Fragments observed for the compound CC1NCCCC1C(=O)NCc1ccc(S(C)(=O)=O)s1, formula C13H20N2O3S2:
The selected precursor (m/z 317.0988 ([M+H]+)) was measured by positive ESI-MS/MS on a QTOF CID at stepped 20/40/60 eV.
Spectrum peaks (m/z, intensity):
	317.099|100.0 = C13H21N2O3S2+
	274.057|23.5 = C11H16NO3S2+
	194.064|4.4 = C10H12NOS+
	174.989|16.3 = C6H7O2S2+
	126.092|12.7 = C7H12NO+
	113.006|40.5
	98.097|12.3 = C6H12N+
	85.011|4.0 = C4H5S+
CCS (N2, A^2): 174.4
